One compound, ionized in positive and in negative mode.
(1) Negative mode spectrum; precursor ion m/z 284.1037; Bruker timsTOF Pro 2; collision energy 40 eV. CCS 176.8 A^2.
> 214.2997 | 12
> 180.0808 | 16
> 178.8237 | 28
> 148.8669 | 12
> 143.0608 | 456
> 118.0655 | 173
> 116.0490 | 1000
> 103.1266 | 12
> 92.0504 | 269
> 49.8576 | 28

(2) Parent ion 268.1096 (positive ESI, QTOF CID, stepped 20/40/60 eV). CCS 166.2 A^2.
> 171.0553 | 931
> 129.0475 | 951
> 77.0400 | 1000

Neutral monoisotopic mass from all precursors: 285.1110 from 284.1037 as [M-H]-; 285.1129 from 268.1096 as [M+H-H2O]+.
FORMULA	C15H15N3O3
FRAGMENTS	from the [M+H-H2O]+ precursor, 171.0553 C10H7N2O+, 77.0400 C6H5+
SMILES	O=C(NC1CC(C(=O)O)C1)c1cnn(-c2ccccc2)c1
